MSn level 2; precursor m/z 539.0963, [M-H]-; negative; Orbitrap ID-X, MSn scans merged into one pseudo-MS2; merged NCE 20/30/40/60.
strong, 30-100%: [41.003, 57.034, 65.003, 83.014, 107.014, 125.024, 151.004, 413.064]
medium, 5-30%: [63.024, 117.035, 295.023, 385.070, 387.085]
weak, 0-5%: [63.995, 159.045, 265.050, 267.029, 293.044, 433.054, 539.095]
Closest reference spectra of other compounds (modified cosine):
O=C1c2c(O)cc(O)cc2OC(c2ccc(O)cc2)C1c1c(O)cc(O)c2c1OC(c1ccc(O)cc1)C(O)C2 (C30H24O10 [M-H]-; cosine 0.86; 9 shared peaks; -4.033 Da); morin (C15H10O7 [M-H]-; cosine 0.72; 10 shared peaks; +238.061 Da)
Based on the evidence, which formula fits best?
C30H20O10
Which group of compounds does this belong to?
Phenylpropanoids and polyketides > Flavonoids > Biflavonoids and polyflavonoids
Functional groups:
ketone; phenol; benzene ring
Annotated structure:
c1c(O)cc2c(c1O)C(=O)C(c1c(O)cc(O)c3c(=O)cc(-c4ccc(O)cc4)oc13)C(c1ccc(O)cc1)O2
Any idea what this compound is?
Volkensiflavone
Family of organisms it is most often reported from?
Clusiaceae
